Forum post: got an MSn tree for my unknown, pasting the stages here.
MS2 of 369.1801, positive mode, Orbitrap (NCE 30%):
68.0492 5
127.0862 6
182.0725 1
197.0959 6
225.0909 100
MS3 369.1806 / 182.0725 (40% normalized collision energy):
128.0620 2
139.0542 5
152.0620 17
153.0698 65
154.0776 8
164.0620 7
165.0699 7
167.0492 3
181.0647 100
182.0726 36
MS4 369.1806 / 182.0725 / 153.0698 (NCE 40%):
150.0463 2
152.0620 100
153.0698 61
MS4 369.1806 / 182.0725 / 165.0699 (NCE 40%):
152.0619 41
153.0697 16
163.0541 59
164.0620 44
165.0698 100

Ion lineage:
C21H25N2O4+, minus C8H15N2O3 gives C13H10O+, minus CHO gives C12H9+
C21H25N2O4+, minus C8H15N2O3 gives C13H10O+, minus HO gives C13H9+
How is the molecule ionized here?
[M+H]+
Formula:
C21H24N2O4
Molecular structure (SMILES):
COc1ccc(-c2ccccc2C)c(C(=O)N2CC(O)C(CC(N)=O)C2)c1
